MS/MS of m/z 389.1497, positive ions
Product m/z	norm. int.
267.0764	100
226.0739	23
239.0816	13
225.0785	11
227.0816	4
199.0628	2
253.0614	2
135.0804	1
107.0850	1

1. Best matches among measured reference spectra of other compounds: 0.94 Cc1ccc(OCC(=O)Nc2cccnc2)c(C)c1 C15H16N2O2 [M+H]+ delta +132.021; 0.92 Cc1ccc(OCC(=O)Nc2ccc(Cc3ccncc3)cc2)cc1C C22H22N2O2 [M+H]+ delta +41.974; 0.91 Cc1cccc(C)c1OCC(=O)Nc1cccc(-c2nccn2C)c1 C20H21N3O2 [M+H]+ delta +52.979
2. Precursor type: [M+H]+
3. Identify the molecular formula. C23H20N2O4
4. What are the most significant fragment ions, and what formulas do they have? 267.0764 C15H11N2O3+, 239.0816 C14H11N2O2+, 227.0816 C13H11N2O2+, 226.0739 C13H10N2O2+, 225.0785 C14H11NO2+
5. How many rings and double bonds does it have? 15
6. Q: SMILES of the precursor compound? CCc1ccc(OCC(=O)Nc2ccc(-c3nc4ccccc4o3)c(O)c2)cc1
7. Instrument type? Orbitrap ID-X
8. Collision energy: NCE 60
